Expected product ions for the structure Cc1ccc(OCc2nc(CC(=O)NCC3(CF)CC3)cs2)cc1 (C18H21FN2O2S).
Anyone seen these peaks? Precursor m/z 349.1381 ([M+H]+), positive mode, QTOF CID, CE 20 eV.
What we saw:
+++ (over 30%)	222.083, 329.132 [C18H21N2O2S+], 349.139 [C18H22FN2O2S+]
++ (5 to 30%)	84.081 [C5H10N+], 138.002, 155.029, 193.080, 218.065, 221.075, 241.082 [C11H14FN2OS+], 242.089 [C11H15FN2OS+], 246.060 [C13H12NO2S+], 311.122
+ (up to 5%)	194.058, 204.049, 245.076 [C10H14FN2O2S+]
Ion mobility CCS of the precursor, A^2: 189.2
